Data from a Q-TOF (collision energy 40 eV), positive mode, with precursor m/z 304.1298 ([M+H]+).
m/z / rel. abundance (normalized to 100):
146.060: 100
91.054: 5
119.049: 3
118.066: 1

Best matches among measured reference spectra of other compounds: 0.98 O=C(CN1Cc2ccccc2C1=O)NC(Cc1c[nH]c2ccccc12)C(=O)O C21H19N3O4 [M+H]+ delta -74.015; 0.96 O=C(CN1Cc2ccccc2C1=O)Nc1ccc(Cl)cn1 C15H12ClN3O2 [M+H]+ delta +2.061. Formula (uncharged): C15H17N3O4. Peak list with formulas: 146.060 C9H8NO+, 91.054 C7H7+. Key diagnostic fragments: 91.054 = benzyl/tropylium. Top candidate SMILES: NC(=O)C1CN(C(=O)CN2Cc3ccccc3C2=O)CCO1. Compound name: 4-[2-(1-oxo-2,3-dihydro-1H-isoindol-2-yl)acetyl]morpholine-2-carboxamide.
